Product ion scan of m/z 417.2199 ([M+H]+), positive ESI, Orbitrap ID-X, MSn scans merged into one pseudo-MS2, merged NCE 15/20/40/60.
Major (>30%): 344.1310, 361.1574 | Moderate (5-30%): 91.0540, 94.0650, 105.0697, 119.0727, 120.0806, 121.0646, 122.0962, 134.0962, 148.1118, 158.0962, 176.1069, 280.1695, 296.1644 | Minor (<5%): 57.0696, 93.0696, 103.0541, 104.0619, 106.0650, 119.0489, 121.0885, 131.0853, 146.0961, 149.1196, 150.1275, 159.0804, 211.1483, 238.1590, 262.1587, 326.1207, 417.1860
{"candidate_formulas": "C16H35ClFN4O3P (+1.7 ppm), C23H32N2O3S (-1.8 ppm), C23H30ClFN4 (-4.0 ppm), C19H28N8OS (+4.7 ppm); 50 CHNOPSFCl formulas within 5 ppm", "formula": "C23H32N2O3S", "fragments": "361.1574 C19H25N2O3S+, 344.1310 C19H22NO3S+, 280.1695 C19H22NO+, 148.1118 C10H14N+, 120.0806 C8H10N+", "groups": "amide, sulfonamide, benzene ring", "smiles": "CCc1cccc(CC)c1NC(=O)CCc1ccc(S(=O)(=O)NC(C)(C)C)cc1"}
